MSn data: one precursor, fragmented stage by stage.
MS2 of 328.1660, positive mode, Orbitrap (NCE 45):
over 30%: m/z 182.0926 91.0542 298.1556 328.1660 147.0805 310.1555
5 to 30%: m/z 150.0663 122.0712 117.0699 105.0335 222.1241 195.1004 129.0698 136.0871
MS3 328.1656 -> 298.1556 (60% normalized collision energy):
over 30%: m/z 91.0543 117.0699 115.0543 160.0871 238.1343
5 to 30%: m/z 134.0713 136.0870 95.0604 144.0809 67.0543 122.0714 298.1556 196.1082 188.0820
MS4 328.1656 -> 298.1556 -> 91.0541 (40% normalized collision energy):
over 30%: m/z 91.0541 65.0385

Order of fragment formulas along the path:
C18H22N3O3+ -(CH2O)-> C17H20N3O2+ -(C10H13N3O2)-> C7H7+
1. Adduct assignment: [M+H]+
2. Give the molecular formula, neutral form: C18H21N3O3
3. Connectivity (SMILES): c1ccccc1C1CCOC1c1nnc2n1CC(C(=O)OC)CC2
